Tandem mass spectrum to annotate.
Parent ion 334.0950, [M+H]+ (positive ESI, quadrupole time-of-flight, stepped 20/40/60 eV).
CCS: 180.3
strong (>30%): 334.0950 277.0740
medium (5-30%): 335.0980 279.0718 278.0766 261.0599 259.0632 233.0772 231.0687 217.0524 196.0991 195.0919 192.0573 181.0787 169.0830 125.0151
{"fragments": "277.0740 C14H14ClN2O2+; 259.0632 C14H12ClN2O+; 231.0687 C13H12ClN2+; 217.0524 C12H10ClN2+; 195.0919 C13H11N2+; 125.0151 C7H6Cl+", "diagnostic_ions": "125.0151 = chlorobenzyl", "formula": "C16H16ClN3O3", "smiles": "Cc1ccc(-n2ncc(C(=O)OCC(N)=O)c2C2CC2)cc1Cl"}
